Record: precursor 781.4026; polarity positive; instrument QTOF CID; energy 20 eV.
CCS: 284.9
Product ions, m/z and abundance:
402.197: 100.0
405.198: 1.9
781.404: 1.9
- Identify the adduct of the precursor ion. [2M+Na]+
- Provide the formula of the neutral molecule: C20H27F2N3O2
